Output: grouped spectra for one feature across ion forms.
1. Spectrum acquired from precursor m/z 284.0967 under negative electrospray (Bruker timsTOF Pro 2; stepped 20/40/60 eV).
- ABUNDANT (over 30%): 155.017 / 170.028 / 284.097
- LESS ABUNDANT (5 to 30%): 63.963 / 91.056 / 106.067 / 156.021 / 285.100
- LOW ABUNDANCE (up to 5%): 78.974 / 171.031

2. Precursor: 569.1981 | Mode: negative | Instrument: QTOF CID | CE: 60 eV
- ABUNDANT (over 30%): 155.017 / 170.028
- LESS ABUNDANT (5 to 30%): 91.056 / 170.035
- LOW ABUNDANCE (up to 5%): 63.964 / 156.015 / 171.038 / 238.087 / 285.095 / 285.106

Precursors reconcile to 285.1040 from 284.0967 as [M-H]-; 285.1027 from 569.1981 as [2M-H]-.
Question: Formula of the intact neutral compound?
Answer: C13H19NO4S
Question: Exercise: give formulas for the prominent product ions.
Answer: from the [M-H]- precursor, 170.028 C7H8NO2S-, 155.017 C7H7O2S-, 91.056 C7H7-, 78.974 HNO2S-, 63.963 O2S-
Question: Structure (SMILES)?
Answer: Cc1ccc(S(=O)(=O)NC(CC(C)C)C(=O)O)cc1
